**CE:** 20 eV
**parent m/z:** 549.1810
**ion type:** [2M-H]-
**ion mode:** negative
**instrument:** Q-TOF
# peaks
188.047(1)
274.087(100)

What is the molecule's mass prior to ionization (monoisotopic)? 275.0940
What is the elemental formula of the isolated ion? C20H33N6O8S2-
Annotate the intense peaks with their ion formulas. 274.087 C10H16N3O4S-
Formula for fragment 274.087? C10H16N3O4S-
Elemental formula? C10H17N3O4S
How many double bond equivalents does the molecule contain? 4
Q: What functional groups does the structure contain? carboxylic acid; sulfonamide; pyrazole
Connectivity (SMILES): CC(C)n1cc(S(=O)(=O)NC(C)(C)C(=O)O)cn1
